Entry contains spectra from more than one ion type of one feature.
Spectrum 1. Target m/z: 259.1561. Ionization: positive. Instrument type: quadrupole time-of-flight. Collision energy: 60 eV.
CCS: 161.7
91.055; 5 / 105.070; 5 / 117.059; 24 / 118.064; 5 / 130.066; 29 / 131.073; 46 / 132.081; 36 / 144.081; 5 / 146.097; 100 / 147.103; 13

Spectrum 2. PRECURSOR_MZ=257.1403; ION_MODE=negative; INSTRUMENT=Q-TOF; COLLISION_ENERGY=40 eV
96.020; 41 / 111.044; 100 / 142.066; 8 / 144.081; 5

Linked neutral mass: 258.1488 from 259.1561 as [M+H]+; 258.1476 from 257.1403 as [M-H]-
Formula:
C14H18N4O
Give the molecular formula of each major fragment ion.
from the [M+H]+ precursor, 146.097 C10H12N+, 132.081 C9H10N+, 131.073 C9H9N+, 130.066 C9H8N+, 117.059 C8H7N+
Write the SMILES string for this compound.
Cc1ccc2c(c1)CCCN2Cc1nn(C)c(=O)[nH]1
Best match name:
1-methyl-3-[(6-methyl-1,2,3,4-tetrahydroquinolin-1-yl)methyl]-4,5-dihydro-1H-1,2,4-triazol-5-one
